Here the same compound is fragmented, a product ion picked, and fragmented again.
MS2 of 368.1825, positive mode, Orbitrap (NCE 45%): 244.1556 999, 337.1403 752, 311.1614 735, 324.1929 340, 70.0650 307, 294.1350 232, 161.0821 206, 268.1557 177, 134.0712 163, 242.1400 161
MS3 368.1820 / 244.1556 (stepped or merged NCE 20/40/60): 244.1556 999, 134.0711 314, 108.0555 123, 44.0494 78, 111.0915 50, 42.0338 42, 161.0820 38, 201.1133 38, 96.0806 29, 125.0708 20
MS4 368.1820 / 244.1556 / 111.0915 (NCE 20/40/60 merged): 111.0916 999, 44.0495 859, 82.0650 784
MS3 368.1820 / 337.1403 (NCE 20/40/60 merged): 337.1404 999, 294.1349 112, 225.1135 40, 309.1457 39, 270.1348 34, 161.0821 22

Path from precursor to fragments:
C18H22N7O2+, minus C5H4N2O2 gives C13H18N5+, minus C7H7N3 gives C6H11N2+
C18H22N7O2+, minus CH5N gives C17H17N6O2+
Q: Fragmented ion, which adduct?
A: [M+H]+
Q: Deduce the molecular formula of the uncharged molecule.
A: C18H21N7O2
Q: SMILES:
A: Cc1cc2c(N3CC4CN(c5cc(=O)n(C)c(=O)[nH]5)CC4C3)nccn2n1
